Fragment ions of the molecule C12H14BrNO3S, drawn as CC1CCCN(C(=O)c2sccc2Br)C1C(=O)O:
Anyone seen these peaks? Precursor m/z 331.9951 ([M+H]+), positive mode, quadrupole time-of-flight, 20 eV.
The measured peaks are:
Product m/z	norm. int.
98.0968	0.17
188.9011	1.00
285.9899	0.86
313.9849	0.03
331.9941	0.06
CCS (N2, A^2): 158.9
